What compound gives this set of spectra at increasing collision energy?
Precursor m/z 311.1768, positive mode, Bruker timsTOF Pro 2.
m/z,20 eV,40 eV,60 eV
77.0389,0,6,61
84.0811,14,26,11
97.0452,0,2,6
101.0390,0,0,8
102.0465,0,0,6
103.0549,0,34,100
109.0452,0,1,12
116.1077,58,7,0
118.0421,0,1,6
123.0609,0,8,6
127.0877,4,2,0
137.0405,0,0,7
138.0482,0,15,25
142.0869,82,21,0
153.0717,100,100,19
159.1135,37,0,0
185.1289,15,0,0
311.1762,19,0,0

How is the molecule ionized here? [M+H]+. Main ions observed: 185.1289 C9H17N2O2+; 159.1135 C7H15N2O2+; 153.0717 C9H10FO+; 142.0869 C7H12NO2+; 138.0482 C8H7FO+; 116.1077 C6H14NO+; 109.0452 C7H6F+; 84.0811 C5H10N+. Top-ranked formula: C16H23FN2O3. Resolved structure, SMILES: C(C)(NC(=O)N1CCC(OC)CC1)c1c(F)cccc1OC.
